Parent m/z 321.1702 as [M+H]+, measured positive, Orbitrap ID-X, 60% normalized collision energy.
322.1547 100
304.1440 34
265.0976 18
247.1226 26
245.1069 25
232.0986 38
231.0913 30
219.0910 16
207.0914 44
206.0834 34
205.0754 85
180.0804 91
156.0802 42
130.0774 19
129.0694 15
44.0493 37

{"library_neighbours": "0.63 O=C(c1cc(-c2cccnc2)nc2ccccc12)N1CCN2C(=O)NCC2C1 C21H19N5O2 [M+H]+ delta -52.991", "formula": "C19H20N4O", "class": "Phenylpiperidines", "name": "Niraparib", "smiles": "NC(=O)c1cccc2cn(-c3ccc(C4CCCNC4)cc3)nc12"}
